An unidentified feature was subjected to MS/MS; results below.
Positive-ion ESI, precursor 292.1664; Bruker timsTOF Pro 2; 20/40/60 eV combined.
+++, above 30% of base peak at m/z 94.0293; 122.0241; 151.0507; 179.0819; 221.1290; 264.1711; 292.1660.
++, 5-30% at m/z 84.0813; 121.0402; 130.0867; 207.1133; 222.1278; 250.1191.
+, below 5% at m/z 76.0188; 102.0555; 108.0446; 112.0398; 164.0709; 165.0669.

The [M+H]+ assignment implies a neutral mass of 292.1664 - 1.0073 = 291.1591 Da.
There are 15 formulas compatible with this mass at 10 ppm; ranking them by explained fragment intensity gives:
C15H21N3O3 +2.9 ppm, 97%
C10H22ClN7O +5.8 ppm, 74%
C8H21N9OS +0.5 ppm, 66%
Of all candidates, C15H21N3O3 explains the product ions best (+2.9 ppm, RDBE 7).
Annotated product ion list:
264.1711 C14H22N3O2+, loss of carbon monoxide (CO)
221.1290 C12H17N2O2+, loss of C3H5NO
179.0819 C9H11N2O2+, loss of C6H11NO
122.0241 C6H4NO2+, loss of C9H18N2O
94.0293 C5H4NO+, loss of C10H18N2O2
Which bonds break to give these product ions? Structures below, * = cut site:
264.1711 *NCCCN(C(=O)c1ccc(OC(C)C)cn1)C(*)C
179.0819 *N(*)C(=O)c1ccc(OC(C)C)cn1
122.0241 *Oc1ccc(C(*)=O)nc1
94.0293 *Oc1ccc(*)nc1
Spectrum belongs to (3S)-3-methyl-4-[5-(propan-2-yloxy)pyridine-2-carbonyl]-1,4-diazepan-2-one (C15H21N3O3); structure given as CC(C)Oc1ccc(C(=O)N2CCCNC(=O)C2C)nc1.
